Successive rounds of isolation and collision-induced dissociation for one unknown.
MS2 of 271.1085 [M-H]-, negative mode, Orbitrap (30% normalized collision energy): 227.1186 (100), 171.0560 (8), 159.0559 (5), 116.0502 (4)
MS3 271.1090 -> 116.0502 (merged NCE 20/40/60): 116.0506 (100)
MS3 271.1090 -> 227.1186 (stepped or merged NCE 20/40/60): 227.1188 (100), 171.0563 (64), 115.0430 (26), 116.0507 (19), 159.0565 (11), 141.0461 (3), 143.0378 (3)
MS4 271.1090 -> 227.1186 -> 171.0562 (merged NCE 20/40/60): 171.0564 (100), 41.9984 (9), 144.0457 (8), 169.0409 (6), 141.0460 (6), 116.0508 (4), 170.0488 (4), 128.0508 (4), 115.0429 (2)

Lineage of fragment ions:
C15H15N2O3- -(C7H9NO3)-> C8H6N-
C15H15N2O3- -(CO2)-> C14H15N2O- -(C4H8)-> C10H7N2O-
formula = C15H16N2O3
smiles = O=C(O)CC1CCCN1C(=O)c1ccc2cc[nH]c2c1
